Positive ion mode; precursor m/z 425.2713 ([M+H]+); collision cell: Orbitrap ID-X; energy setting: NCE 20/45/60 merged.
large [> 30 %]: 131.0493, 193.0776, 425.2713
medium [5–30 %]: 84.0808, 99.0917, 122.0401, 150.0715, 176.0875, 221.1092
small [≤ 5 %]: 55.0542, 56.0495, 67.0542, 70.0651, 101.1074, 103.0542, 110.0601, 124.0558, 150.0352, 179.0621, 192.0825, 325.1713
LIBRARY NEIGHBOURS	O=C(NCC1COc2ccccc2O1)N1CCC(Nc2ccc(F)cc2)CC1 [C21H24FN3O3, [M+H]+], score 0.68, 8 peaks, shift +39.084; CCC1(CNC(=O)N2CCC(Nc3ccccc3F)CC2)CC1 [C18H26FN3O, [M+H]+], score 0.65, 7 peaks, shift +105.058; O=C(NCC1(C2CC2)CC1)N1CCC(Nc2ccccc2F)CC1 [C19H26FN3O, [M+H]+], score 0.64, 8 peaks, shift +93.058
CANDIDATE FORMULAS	C25H33FN4O (+0.4 ppm), C16H36N6O7 (-1.2 ppm), C15H31F3N10O (+1.4 ppm); 31 CHNOPSFCl formulas within 5 ppm
FORMULA	C25H33FN4O
DIAGNOSTIC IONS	84.0808 = tetrahydropyridinium (piperidine type)
SMILES	CC1CN(Cc2ccc(CC(=O)N3CCC(Nc4cccc(F)c4)CC3)cc2)CCN1
NAME	Camicinal
